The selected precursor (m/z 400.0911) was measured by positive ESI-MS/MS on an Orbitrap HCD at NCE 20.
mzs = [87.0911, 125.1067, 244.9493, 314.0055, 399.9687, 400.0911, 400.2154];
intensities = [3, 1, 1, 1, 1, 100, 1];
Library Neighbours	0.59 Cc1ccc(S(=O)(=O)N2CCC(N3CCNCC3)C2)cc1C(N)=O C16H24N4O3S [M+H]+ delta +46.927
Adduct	[M+H]+
Neutral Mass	399.0842
Candidate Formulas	C17H22ClN3O2S2 (-0.9 ppm), C18H9F4N7 (-4.3 ppm), C14H13F3N7O2P (+4.5 ppm), C10H20ClF2N3O9 (-4.5 ppm), C13H20F6NO2PS (-4.6 ppm); 101 CHNOPSFCl formulas within 5 ppm
Formula	C17H22ClN3O2S2
Groups	secondary amine, tertiary amine, sulfonamide, benzene ring, piperazine, pyrrolidine, thiophene
Smiles	Cc1sc2ccc(Cl)cc2c1S(=O)(=O)N1CCC(N2CCNCC2)C1
